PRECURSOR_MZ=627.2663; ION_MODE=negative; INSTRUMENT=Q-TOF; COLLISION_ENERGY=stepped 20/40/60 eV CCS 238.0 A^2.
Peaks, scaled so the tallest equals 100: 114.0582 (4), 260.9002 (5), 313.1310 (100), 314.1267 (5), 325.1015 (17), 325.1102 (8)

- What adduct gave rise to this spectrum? [2M-H]-
- Molecule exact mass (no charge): 314.1379
- Top-ranked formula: C16H18N4O3
- Please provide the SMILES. Cc1c(CC(=O)N(CC(=O)O)C2CC2)nnn1-c1ccccc1
- Name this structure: 2-[N-cyclopropyl-2-(5-methyl-1-phenyl-1H-1,2,3-triazol-4-yl)acetamido]acetic acid
